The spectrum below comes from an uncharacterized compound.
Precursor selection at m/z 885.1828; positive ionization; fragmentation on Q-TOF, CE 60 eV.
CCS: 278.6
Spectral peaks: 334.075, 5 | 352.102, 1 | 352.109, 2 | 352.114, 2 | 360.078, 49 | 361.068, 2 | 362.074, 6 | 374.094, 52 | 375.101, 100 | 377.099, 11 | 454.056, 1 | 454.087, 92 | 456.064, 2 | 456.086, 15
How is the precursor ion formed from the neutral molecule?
[2M+Na]+
Identify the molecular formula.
C20H21N3O4S2
Structural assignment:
c1c(-c2csc(CC(=O)NCc3ccco3)n2)ccc2c1CC(C)N2S(C)(=O)=O
